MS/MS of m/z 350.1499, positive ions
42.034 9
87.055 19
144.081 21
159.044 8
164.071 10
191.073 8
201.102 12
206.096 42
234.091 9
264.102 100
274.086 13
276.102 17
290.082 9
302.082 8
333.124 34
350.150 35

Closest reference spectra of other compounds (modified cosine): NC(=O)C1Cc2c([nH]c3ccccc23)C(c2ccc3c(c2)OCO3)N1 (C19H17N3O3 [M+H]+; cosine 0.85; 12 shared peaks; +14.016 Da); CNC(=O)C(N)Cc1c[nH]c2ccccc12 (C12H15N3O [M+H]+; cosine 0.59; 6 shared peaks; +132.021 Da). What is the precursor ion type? [M+H]+. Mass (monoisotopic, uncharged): 349.1426. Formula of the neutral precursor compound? C20H19N3O3. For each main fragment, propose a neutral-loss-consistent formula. 333.124 C20H17N2O3+; 276.102 C18H14NO2+; 274.086 C18H12NO2+; 264.102 C17H14NO2+; 206.096 C15H12N+; 201.102 C12H13N2O+; 144.081 C10H10N+; 87.055 C3H7N2O+. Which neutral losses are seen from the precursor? H3N (ammonia) to 333.124. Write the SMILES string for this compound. CNC(=O)C1Cc2c([nH]c3ccccc23)C(c2ccc3c(c2)OCO3)N1. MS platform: Orbitrap ID-X. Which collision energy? merged NCE 20/30/60.
